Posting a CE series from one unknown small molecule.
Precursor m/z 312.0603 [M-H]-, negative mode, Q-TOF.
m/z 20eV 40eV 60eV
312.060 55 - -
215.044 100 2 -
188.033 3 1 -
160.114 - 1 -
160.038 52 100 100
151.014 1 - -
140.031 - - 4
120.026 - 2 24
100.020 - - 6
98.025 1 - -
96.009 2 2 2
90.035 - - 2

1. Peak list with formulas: 160.038 C7H5F3N-, 120.026 C7H3FN-
2. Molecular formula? C13H10F3N3O3
3. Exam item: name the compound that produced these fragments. 2-(3,6-dioxo-1,2,3,6-tetrahydropyridazin-1-yl)-N-[3-(trifluoromethyl)phenyl]acetamide
4. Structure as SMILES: O=C(Cn1[nH]c(=O)ccc1=O)Nc1cccc(C(F)(F)F)c1
